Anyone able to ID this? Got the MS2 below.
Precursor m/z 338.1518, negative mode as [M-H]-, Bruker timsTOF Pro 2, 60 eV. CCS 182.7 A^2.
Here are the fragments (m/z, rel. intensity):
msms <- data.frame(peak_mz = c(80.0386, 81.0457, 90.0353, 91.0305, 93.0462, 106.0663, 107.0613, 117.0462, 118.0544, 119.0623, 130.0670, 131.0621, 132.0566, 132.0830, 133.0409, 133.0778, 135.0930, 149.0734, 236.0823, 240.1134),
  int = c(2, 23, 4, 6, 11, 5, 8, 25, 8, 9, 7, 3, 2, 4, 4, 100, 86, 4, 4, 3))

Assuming [M-H]-, subtracting the adduct gives 338.1518 + 1.0073 = 339.1591 Da for the neutral.
Formula: C19H21N3O3, +2.3 ppm, RDBE 11 (one of 44 candidates at 10 ppm).
Taking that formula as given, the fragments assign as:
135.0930 C8H11N2-, loss of C11H9NO3
133.0778 C8H9N2-, loss of C11H11NO3
130.0670 C9H8N-, loss of C10H12N2O3
119.0623 C7H7N2-, loss of C12H13NO3
118.0544 C7H6N2-, loss of C12H14NO3
117.0462 C7H5N2-, loss of C12H15NO3
107.0613 C6H7N2-, loss of C13H13NO3
93.0462 C5H5N2-, loss of C14H15NO3
81.0457 C4H5N2-, loss of C15H15NO3
Fragment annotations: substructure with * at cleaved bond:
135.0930 *c1cnn2c1CC(C)CC2
133.0778 *c1cnn2c1CC(C)CC2
130.0670 *c1cccc2c1CCN(*)C2
119.0623 *c1cnn2c1CC(*)CC2
Top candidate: 2-{5-methyl-4H,5H,6H,7H-pyrazolo[1,5-a]pyridine-3-carbonyl}-1,2,3,4-tetrahydroisoquinoline-5-carboxylic acid, C19H21N3O3, SMILES CC1CCn2ncc(C(=O)N3CCc4c(cccc4C(=O)O)C3)c2C1
